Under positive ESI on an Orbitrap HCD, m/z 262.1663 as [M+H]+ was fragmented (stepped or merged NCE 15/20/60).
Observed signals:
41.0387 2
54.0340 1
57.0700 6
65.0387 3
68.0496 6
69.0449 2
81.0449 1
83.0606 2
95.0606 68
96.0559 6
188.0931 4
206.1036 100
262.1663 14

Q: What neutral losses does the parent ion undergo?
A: C4H8 (butene) to 206.1036
Q: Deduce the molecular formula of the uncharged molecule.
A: C13H19N5O
Q: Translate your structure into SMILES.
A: Cc1cnn(CC(=O)Nc2cnn(C(C)(C)C)c2)c1
